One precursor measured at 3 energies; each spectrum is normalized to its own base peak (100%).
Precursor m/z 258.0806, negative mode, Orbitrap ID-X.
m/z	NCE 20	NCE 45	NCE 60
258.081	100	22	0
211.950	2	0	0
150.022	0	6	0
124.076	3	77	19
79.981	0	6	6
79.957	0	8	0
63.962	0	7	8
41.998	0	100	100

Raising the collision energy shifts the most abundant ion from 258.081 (C11H16NO4S-) to 41.998 (CNO-).
1. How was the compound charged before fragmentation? [M-H]-
2. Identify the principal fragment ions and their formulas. 124.076 C7H10NO-, 41.998 CNO-
3. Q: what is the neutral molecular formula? C11H17NO4S
4. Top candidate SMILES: O=C(NS(=O)(=O)C1CCOC1)C1CC1C1CC1
